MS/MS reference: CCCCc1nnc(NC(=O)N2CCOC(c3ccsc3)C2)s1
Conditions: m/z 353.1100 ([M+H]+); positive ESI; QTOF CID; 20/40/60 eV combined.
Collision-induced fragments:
#mass/charge INTENSITY annotation
84.0818 0.02
141.0000 0.05
141.0490 0.02 C6H9N2S+
170.0643 0.19 C8H12NOS+
184.0548 1.00 C7H10N3OS+
196.0436 0.04 C9H10NO2S+
353.1106 0.59 C15H21N4O2S2+
CCS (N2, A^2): 189.8
